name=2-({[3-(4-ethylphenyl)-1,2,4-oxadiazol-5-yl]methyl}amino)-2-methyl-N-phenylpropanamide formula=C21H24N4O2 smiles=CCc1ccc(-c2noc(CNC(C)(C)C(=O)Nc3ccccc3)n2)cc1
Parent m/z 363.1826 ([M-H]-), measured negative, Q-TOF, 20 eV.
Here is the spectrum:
92.0506 100 C6H6N-
162.0927 51 C10H12NO-
363.1837 12 C21H23N4O2-
189.1031 8 C11H13N2O-
113.0719 4 C5H9N2O-
139.0515 4
Collision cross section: 204.2
